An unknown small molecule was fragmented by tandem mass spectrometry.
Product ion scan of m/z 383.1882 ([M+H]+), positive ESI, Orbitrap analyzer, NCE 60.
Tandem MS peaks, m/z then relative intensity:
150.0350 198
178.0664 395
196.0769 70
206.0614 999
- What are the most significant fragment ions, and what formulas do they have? 206.0614 C11H9FNO2+, 178.0664 C10H9FNO+, 150.0350 C8H5FNO+
- what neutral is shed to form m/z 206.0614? C10H15N3
- Molecular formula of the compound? C21H23FN4O2
- What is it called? 1-{4-fluoro-3-[4-(4-methylpyridin-3-yl)piperazine-1-carbonyl]phenyl}pyrrolidin-2-one
- Identify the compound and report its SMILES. Cc1ccncc1N1CCN(C(=O)c2cc(N3CCCC3=O)ccc2F)CC1
